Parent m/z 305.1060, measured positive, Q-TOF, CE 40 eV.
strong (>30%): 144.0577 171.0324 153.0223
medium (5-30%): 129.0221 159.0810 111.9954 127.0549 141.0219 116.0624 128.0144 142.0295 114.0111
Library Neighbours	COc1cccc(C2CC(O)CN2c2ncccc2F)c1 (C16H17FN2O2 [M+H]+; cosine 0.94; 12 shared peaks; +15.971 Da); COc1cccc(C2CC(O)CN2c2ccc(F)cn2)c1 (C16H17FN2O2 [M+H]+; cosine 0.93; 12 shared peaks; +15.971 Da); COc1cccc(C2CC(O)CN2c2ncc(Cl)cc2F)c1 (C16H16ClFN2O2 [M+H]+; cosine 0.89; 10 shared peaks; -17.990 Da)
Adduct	[M+H]+
Candidate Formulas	C10H21FO7S (-1.6 ppm), C8H19Cl2FN6O (+1.9 ppm), C16H17ClN2O2 (+2.9 ppm), C8H21ClN4O4S (+5.0 ppm); 52 CHNOPSFCl formulas within 10 ppm
Formula	C16H17ClN2O2
Smiles	COc1cccc(C2CC(O)CN2c2ncccc2Cl)c1
